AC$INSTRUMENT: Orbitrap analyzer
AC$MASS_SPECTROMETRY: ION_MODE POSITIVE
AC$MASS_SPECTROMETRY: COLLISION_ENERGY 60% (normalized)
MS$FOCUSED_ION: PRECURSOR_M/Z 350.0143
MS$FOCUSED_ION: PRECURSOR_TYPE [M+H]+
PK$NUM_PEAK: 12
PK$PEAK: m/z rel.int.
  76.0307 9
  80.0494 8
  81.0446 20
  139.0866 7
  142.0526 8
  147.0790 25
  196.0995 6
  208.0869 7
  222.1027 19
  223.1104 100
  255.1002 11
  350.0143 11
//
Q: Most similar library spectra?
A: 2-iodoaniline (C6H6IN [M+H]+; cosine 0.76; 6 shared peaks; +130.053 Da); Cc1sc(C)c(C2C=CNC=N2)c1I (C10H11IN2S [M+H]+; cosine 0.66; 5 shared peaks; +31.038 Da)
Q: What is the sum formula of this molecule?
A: C14H12IN3
Q: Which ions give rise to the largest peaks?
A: 223.1104 C14H13N3+; 222.1027 C14H12N3+; 208.0869 C13H10N3+; 147.0790 C8H9N3+; 76.0307 C6H4+
Q: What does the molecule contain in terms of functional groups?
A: benzene ring, pyrazole, pyrimidine
Q: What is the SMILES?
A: Cc1cc(C)n2nc(-c3ccc(I)cc3)cc2n1
